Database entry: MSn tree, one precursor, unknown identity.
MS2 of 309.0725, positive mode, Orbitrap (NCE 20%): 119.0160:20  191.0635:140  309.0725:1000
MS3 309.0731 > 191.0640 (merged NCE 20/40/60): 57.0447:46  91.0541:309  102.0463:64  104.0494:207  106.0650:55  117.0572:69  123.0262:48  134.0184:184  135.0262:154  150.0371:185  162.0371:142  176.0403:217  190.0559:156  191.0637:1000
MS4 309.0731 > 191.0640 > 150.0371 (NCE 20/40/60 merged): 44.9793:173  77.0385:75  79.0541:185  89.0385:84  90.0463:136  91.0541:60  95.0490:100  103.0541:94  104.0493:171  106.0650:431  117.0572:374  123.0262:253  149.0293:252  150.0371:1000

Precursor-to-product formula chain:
C14H17N2O2S2+ -(C4H6O2S)-> C10H11N2S+ -(C2H3N)-> C8H8NS+
Precursor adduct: [M+H]+. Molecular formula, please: C14H16N2O2S2. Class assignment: Organonitrogen compounds / Amines. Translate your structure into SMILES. CN(c1nc(-c2ccccc2)cs1)C1CCS(=O)(=O)C1. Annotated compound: 3-[methyl(4-phenyl(1,3-thiazol-2-yl))amino]thiolane-1,1-dione.
